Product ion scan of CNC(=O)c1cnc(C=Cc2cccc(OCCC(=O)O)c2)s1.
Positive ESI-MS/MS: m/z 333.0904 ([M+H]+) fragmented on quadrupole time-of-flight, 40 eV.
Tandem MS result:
ProductMz:
131.050 159.027 170.061 173.059 174.037 183.069 186.037 188.054 198.038 202.032 204.048 216.048 230.028 231.059 243.060 256.043 258.059 259.055 260.061 261.070
INTENSITY:
21 15 12 41 45 11 73 21 16 72 100 23 29 63 15 17 16 22 13 59
Collision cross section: 186.7
